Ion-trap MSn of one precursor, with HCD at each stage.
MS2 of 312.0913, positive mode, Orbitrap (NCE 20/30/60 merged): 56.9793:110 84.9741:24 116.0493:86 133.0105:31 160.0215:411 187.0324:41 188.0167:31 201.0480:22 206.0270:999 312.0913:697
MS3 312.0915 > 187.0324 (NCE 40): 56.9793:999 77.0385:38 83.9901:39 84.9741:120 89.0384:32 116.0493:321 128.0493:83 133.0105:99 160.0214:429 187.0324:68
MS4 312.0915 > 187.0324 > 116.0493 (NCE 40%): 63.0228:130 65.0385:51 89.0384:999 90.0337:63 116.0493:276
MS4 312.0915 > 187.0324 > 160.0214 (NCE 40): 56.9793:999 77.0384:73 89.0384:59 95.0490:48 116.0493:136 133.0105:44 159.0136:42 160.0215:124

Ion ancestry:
C15H14N5OS+ -(C5H7N3O)-> C10H7N2S+ -(CHN)-> C9H6NS+
Which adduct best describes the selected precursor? [M+H]+
Which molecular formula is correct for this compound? C15H13N5OS
Enter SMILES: c1cnn(C2CN(C(=O)c3csc(-c4ccccc4)n3)C2)n1
